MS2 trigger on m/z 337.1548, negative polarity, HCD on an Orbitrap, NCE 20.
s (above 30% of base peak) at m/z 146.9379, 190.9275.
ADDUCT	[M+Cl]-
CANDIDATE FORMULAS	C15H22N6O (-0.4 ppm), C20H24F2 (+2.6 ppm), C12H23FN6O2 (-4.1 ppm); 9 CHNOPSFCl formulas within 5 ppm
FORMULA	C15H22N6O
